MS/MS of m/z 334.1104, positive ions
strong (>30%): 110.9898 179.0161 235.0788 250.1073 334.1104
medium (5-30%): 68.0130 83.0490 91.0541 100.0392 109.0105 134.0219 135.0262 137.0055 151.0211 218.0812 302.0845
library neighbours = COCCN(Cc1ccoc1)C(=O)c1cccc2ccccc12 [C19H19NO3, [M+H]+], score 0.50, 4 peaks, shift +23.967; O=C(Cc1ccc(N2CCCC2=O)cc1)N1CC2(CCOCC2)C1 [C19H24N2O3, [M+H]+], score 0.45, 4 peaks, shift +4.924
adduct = [M+H]+
formula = C17H19NO4S
precursor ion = C17H20NO4S+
smiles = COC(=O)C1=C(N)OC2=C(C(=O)CC(C)(C)C2)C1c1cccs1
instrument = Orbitrap ID-X, MSn scans merged into one pseudo-MS2
collision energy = merged NCE 20/30/40/60
